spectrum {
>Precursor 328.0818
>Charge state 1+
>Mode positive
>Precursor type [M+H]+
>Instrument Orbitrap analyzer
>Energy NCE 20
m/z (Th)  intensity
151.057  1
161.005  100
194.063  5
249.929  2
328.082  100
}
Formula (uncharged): C18H17NOS2
2D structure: O=C(c1cc2ccccc2s1)N1CCC(c2ccsc2)CC1
